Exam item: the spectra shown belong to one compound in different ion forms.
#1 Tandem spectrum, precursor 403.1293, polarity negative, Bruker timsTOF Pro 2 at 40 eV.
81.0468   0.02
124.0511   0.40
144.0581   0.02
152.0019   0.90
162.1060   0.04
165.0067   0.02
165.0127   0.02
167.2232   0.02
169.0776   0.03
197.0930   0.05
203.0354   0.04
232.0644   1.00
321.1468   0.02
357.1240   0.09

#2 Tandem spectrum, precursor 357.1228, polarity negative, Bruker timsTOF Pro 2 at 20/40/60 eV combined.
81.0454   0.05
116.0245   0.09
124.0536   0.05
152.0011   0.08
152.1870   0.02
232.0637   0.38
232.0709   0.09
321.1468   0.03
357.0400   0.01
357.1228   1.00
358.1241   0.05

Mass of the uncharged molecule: 358.1311 from 403.1293 as [M+HCOO]-, 358.1301 from 357.1228 as [M-H]-.
Q: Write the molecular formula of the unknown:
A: C17H19ClN6O
Q: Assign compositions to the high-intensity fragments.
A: from the [M-H]- precursor, 321.1468 C17H17N6O-, 152.0011 C6H3ClN3-, 116.0245 C6H2N3-, 81.0454 C4H5N2-
Q: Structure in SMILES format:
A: Cn1cc(C(=O)NCC2CCN(c3ncc(C#N)cc3Cl)CC2)cn1
Q: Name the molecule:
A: N-{[1-(3-chloro-5-cyanopyridin-2-yl)piperidin-4-yl]methyl}-1-methyl-1H-pyrazole-4-carboxamide
